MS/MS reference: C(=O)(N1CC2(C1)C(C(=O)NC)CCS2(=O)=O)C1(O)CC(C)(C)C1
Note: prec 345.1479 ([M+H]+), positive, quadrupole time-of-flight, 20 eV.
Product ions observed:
high [above 30% of base peak]: 345.148 [C15H25N2O5S+]	202.054 [C8H12NO3S+]
mid [5-30%]: 327.138 [C15H23N2O4S+]	314.106 [C14H20NO5S+]	280.179 [C15H24N2O3+]	279.170 [C15H23N2O3+]	219.081 [C8H15N2O3S+]	188.039 [C7H10NO3S+]	184.044 [C8H10NO2S+]	137.084 [C8H11NO+]	136.076 [C8H10NO+]	122.061 [C7H8NO+]
low [below 5%]: 265.155 [C14H21N2O3+]	247.075 [C9H15N2O4S+]	201.070 [C8H13N2O2S+]	153.103 [C8H13N2O+]	126.092 [C7H12NO+]	81.071 [C6H9+]
CCS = 179.7
